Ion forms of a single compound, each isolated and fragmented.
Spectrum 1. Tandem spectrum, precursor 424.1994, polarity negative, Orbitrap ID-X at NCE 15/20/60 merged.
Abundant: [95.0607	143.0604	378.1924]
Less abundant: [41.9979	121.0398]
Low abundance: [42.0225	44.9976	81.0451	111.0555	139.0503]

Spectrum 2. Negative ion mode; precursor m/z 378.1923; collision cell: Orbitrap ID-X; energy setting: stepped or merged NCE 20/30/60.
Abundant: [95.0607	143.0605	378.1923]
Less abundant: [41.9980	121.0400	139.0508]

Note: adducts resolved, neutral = 379.2012 from 424.1994 as [M+HCOO]-, 379.1996 from 378.1923 as [M-H]-.
formula: C21H25N5O2
fragments: from the [M+HCOO]- precursor, 378.1924 C21H24N5O2-, 41.9979 CNO-
smiles: C(C(=O)NC1CC(Cn2ccnc2-c2ccccc2)CC1O)c1cc(C)[nH]n1
